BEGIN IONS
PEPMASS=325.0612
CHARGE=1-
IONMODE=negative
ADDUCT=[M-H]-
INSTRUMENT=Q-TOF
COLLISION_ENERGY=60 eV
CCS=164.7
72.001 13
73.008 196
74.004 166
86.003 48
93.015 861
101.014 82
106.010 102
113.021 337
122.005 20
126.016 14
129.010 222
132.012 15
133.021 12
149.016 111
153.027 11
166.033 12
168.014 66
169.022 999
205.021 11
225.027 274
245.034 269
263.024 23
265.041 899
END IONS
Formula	C15H10F4N2O2
Smiles	CC(=O)Nc1cc(F)c(F)cc1NC(=O)c1cc(F)cc(F)c1
